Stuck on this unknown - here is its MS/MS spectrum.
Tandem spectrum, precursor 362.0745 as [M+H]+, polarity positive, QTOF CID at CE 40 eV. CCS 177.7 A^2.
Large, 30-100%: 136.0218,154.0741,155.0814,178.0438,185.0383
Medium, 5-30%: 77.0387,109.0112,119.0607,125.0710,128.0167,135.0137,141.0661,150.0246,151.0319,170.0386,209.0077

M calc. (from [M+H]+): 362.0745 - 1.0073 = 361.0672 Da
Within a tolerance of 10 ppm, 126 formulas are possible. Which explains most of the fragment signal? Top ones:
C9H14F3N5O5S +1.2 ppm, 100%
C15H15N5O2S2 +1.4 ppm, 100%
C12H16FN5O3S2 -1.8 ppm, 100%
C14H17ClFN3O3S +2.5 ppm, 100%
C13H17FN3O4PS +3.0 ppm, 100%
Candidate C15H15N5O2S2 preferred (+1.4 ppm, RDBE 11); candidates such as C9H14F3N5O5S achieve the same coverage only with more heteroatom kinds.
Explaining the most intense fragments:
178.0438 C8H8N3S+, loss of C7H8N2O2S
155.0814 C7H11N2O2+, loss of C8H5N3S2
141.0661 C6H9N2O2+, loss of C9H7N3S2
125.0710 C6H9N2O+, loss of C9H7N3OS2
77.0387 C6H5+, loss of C9H11N5O2S2; phenyl
Interpreted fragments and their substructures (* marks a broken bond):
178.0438 *c1nnc(Nc2ccccc2)s1
155.0814 *Cc1cc(=O)n(C)c(=O)n1C
141.0661 *c1cc(=O)n(C)c(=O)n1C
77.0387 *c1ccccc1
Record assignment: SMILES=n1(C)c(=O)cc(CSc2nnc(Nc3ccccc3)s2)n(C)c1=O; formula=C15H15N5O2S2
